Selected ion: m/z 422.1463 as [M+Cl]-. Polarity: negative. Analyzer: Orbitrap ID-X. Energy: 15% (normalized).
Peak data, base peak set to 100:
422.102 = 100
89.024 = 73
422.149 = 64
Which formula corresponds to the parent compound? C18H24F3N3O3
In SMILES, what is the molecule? FC(F)(F)CN1CCCC(C(=O)NC2CCN(C(=O)c3ccoc3)CC2)C1
